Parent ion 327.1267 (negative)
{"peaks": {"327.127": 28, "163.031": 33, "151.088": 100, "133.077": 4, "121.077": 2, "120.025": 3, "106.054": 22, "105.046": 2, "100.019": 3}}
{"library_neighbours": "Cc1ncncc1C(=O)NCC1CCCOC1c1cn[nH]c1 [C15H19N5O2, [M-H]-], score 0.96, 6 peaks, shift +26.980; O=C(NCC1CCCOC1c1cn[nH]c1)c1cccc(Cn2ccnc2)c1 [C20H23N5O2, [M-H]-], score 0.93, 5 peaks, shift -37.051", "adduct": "[M-H]-", "neutral_mass": "328.1336", "candidate_formulas": "C8H19F2N8O2P (+0.9 ppm), C17H17FN4O2 (+1.3 ppm), C11H19F3N4O4 (-5.7 ppm); 51 CHNOPSFCl formulas within 10 ppm", "formula": "C17H17FN4O2", "fragments": "163.031 C8H4FN2O-, 151.088 C8H11N2O-, 133.077 C8H9N2-, 106.054 C6H6N2-", "smiles": "O1CCCC(CNC(=O)c2ccc(F)c(C#N)c2)C1c1cn[nH]c1", "instrument": "Bruker timsTOF Pro 2", "collision_energy": "20/40/60 eV combined", "ccs": "176.0"}
